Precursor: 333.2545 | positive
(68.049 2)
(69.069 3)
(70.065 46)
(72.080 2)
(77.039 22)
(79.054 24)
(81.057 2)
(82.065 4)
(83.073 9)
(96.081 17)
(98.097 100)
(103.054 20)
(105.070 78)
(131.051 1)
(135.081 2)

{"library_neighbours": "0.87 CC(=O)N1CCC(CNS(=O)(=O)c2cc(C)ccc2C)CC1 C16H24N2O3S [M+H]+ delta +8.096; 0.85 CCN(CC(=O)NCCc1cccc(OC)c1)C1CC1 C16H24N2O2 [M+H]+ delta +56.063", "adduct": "[M+H]+", "neutral_mass": "332.2464", "formula": "C20H32N2O2", "fragments": "105.070 C8H9+; 98.097 C6H12N+; 79.054 C6H7+; 77.039 C6H5+; 70.065 C4H8N+", "diagnostic_ions": "77.039 = phenyl", "rdbe": "6", "smiles": "COCc1cccc(CC(=O)N(CC(C)C)C2CCN(C)CC2)c1", "instrument": "Bruker timsTOF Pro 2", "collision_energy": "60 eV", "ccs": "180.0"}
